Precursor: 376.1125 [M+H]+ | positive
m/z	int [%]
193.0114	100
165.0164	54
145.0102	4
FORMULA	C18H18FN3O3S
SMILES	COC1CC(c2nnc(C)o2)N(C(=O)c2sc3ccc(F)cc3c2C)C1
INSTRUMENT	Orbitrap ID-X
COLLISION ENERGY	NCE 60%
